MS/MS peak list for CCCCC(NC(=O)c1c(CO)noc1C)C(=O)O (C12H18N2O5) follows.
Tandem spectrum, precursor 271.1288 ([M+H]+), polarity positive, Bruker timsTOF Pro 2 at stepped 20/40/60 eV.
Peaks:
strong (>30%): 86.098 132.102 140.035
medium (5-30%): 68.015 110.024 207.114 225.124 253.119
weak (<5%): 121.040 271.129
CCS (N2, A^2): 162.5
